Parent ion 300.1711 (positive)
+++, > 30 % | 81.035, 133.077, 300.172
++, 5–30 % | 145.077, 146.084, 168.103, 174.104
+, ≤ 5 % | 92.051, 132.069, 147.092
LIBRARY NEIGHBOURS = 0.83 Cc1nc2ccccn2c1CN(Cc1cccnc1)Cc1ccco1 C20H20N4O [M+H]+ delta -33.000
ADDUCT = [M+H]+
FORMULA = C17H21N3O2
SMILES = COCCN(Cc1ccco1)Cc1cnc2cc(C)ccn12
NAME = [(furan-2-yl)methyl](2-methoxyethyl)({7-methylimidazo[1,2-a]pyridin-3-yl}methyl)amine
INSTRUMENT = Bruker timsTOF Pro 2
COLLISION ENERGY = stepped 20/40/60 eV
CCS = 166.3
